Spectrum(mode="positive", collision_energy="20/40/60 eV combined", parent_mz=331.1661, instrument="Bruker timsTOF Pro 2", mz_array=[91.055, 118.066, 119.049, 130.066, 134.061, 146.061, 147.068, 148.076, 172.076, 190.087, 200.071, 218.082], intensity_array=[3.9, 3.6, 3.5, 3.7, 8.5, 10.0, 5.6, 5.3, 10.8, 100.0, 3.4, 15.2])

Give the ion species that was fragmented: [M+H]+. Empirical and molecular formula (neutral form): C18H22N2O4. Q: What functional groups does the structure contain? amide, lactam, alcohol, benzene ring. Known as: 2-[3-(3-cyclopropyl-3-hydroxyazetidin-1-yl)-2-hydroxy-2-methyl-3-oxopropyl]-2,3-dihydro-1H-isoindol-1-one. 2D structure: CC(O)(CN1Cc2ccccc2C1=O)C(=O)N1CC(O)(C2CC2)C1.
